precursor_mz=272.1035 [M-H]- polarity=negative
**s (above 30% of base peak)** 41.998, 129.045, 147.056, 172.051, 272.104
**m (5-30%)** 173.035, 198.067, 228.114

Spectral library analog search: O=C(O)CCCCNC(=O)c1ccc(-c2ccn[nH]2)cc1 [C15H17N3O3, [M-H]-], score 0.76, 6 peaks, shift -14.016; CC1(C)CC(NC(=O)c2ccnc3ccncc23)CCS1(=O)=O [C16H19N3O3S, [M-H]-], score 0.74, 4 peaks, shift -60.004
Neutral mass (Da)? 273.1113
Give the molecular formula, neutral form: C14H15N3O3
Signature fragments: 41.998 = cyanate
Degrees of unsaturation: 9
Structural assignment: O=C(O)CCCCNC(=O)c1ccc2nccnc2c1
Instrument: Orbitrap ID-X
Energy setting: NCE 30%
